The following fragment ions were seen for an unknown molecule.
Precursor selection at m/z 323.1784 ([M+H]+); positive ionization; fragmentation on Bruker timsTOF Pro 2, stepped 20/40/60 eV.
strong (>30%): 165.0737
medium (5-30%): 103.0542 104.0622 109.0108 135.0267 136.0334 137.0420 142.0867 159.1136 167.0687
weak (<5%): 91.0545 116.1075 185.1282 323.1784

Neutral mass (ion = [M+H]+): 323.1784 - 1.0073 = 322.1711 Da.
Even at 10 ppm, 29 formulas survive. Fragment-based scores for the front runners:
C17H26N2O2S -1.2 ppm, 98%
C14H24F2N2O4 +2.2 ppm, 77%
C10H23FN8OS +3.6 ppm, 82%
C15H25F3N2S +6.4 ppm, 69%
C13H22N8S +7.2 ppm, 92%
The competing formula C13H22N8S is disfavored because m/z 159.1136, explained by C17H26N2O2S as C7H15N2O2+, is not a subformula ion of it.
Most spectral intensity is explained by C17H26N2O2S; it sits at -1.2 ppm with RDBE 6.
Annotated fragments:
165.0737 C10H13S+, loss of C7H14N2O2
142.0867 C7H12NO2+, loss of C10H15NS
137.0420 C8H9S+, loss of C9H18N2O2
136.0334 C8H8S+, loss of C9H19N2O2
135.0267 C8H7S+, loss of C9H20N2O2
Observed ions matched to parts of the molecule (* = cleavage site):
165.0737 *C(C)c1ccc(SCC)cc1
142.0867 *C(=O)N1CCC(CO)CC1
137.0420 *c1ccc(SCC)cc1
136.0334 *c1ccc(SCC)cc1
Conclusion: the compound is CCSc1ccc(C(C)NC(=O)N2CCC(CO)CC2)cc1, formula C17H26N2O2S.
Note: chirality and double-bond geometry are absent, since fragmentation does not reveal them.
